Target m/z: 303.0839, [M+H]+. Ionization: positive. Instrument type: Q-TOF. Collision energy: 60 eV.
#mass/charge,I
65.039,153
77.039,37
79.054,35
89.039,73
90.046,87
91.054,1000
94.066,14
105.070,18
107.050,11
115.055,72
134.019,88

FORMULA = C12H18N2O3S2
SMILES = CC(SCc1cccc(S(=O)(=O)N(C)C)c1)C(N)=O
